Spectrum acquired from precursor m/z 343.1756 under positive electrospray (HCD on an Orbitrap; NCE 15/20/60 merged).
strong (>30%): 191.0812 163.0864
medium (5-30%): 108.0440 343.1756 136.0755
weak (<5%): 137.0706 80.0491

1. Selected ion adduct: [M+H]+
2. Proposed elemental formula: C18H22N4O3
3. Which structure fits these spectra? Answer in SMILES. CCOc1ccc(CNC(=O)C(C)n2nc3c(cc2=O)CCC3)cn1
